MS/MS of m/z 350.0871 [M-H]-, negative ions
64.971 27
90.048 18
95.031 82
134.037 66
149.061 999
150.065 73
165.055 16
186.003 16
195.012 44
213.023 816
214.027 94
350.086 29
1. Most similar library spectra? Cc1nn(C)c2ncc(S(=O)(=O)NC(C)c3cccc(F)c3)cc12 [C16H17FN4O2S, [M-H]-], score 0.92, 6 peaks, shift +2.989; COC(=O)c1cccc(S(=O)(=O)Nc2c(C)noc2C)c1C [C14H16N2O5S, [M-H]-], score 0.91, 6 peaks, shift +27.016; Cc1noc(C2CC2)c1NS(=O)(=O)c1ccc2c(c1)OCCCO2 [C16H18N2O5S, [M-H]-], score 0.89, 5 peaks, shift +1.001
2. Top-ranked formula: C17H18FNO4S
3. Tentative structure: COC(=O)c1ccc(C)c(S(=O)(=O)NC(C)c2cccc(F)c2)c1
4. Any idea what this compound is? methyl 3-{[1-(3-fluorophenyl)ethyl]sulfamoyl}-4-methylbenzoate
5. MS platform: Bruker timsTOF Pro 2
6. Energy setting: 40 eV
7. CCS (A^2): 177.6
